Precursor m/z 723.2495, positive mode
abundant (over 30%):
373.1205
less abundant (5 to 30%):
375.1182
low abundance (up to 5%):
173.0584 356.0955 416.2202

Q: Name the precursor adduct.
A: [2M+Na]+
Q: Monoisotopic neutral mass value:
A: 350.1310
Q: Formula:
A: C17H20ClFN4O
Q: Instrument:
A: Bruker timsTOF Pro 2
Q: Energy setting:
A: 60 eV
Q: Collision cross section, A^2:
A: 244.7
